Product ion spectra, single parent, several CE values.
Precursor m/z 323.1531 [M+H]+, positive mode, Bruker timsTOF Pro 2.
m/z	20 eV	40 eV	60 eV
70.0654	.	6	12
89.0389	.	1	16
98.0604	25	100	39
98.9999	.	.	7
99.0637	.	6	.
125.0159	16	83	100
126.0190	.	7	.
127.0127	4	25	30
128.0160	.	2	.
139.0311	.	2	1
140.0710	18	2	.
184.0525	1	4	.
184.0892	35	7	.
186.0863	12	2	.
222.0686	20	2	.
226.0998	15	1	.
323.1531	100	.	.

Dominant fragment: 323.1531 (C17H24ClN2O2+) at low energy, 125.0159 (C7H6Cl+) at high energy.
Formula	C17H23ClN2O2
Name	N-[(3-chlorophenyl)methyl]-2-(6-oxopiperidin-2-yl)-N-(propan-2-yl)acetamide
Smiles	CC(C)N(Cc1cccc(Cl)c1)C(=O)CC1CCCC(=O)N1
